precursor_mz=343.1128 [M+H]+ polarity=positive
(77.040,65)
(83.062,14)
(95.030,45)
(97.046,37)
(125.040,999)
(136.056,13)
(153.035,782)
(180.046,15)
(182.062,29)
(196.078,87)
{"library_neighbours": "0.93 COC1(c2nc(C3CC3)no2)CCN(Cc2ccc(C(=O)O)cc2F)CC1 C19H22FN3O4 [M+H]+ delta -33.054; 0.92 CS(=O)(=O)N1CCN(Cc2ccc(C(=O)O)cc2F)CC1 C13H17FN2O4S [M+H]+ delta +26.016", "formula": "C15H19FN2O4S", "smiles": "O=C(O)c1ccc(CN2CCN(S(=O)(=O)C3CC3)CC2)c(F)c1", "instrument": "Bruker timsTOF Pro 2", "collision_energy": "60 eV", "ccs": "178.9"}
